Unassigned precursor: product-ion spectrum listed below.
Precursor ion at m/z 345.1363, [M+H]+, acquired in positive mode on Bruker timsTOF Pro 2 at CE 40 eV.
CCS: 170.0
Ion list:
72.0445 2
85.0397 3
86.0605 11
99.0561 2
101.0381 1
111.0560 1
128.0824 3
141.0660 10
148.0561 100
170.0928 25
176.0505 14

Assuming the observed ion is [M+H]+, M is 345.1363 - 1.0073 = 344.1290 Da.
Taking C17H17FN4O3 from the 72 candidates at 10 ppm (+1.6 ppm error, RDBE 11).
Taking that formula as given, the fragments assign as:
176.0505 C10H7FNO+, loss of C7H11N3O2
170.0928 C7H12N3O2+, loss of C10H6FNO
148.0561 C9H7FN+, loss of C8H11N3O3
141.0660 C6H9N2O2+, loss of C11H9FN2O
86.0605 C4H8NO+, loss of C13H10FN3O2
Substructures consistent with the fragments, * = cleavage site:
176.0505 *C(=O)Cc1c[nH]c2ccc(F)cc12
170.0928 *N1CCOC(c2nnc(C)o2)C1
148.0561 *Cc1c[nH]c2ccc(F)cc12
86.0605 *C1CN(*)CCO1
So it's c1c(F)ccc2[nH]cc(CC(=O)N3CCOC(c4nnc(C)o4)C3)c12, which fits C17H17FN4O3.
